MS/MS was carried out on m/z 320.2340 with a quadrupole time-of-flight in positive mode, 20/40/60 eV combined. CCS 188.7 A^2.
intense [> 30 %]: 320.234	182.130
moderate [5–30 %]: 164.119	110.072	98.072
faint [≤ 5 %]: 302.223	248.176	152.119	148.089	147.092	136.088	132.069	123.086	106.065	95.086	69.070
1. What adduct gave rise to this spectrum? [M+H]+
2. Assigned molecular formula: C18H29N3O2
3. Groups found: amide, pyrazole
4. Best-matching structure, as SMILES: CC1CCCC(CC(=O)Nc2cc(C3CCCOC3)nn2C)C1
